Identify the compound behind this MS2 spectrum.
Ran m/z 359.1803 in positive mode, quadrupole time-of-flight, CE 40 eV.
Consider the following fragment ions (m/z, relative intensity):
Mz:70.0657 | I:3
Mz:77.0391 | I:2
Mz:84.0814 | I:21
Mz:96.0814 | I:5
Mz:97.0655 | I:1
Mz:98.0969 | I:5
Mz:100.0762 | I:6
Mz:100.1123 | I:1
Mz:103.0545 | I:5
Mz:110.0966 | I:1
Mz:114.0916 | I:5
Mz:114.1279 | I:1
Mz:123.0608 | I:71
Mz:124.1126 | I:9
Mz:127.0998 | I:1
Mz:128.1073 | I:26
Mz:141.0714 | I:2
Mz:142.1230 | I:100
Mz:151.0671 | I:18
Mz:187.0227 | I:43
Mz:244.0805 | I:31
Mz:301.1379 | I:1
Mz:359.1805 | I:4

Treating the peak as [M+H]+ leaves a neutral of 359.1803 - 1.0073 = 358.1730 Da.
Taking C17H27FN2O3S from the 65 candidates at 10 ppm (+1.1 ppm error, RDBE 5).
Fragment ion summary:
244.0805 C11H15FNO2S+, loss of C6H13NO
187.0227 C8H8FO2S+, loss of C9H20N2O
142.1230 C8H16NO+, loss of C9H12FNO2S
128.1073 C7H14NO+, loss of C10H14FNO2S
124.1126 C8H14N+, loss of C9H14FNO3S
123.0608 C8H8F+, loss of C9H20N2O3S
84.0814 C5H10N+, loss of C12H18FNO3S
ID: Cc1cc(S(=O)(=O)N(C)CCN2CC(C)OC(C)C2)cc(C)c1F  FORMULA: C17H27FN2O3S
